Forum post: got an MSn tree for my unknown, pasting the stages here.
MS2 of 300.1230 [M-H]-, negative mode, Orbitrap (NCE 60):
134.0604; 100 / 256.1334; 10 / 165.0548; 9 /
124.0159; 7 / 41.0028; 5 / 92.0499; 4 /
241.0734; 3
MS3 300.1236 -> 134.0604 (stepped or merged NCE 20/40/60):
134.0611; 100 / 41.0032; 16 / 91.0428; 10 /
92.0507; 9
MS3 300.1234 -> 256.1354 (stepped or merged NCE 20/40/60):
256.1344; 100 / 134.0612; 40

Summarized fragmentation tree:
C17H18NO4- -(C9H10O3)-> C8H8NO-
C17H18NO4- -(CO2)-> C16H18NO2-
1. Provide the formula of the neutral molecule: C17H19NO4
2. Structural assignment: CC(=O)c1cccc(NC(=O)C2C3CCC(C3)C2C(=O)O)c1
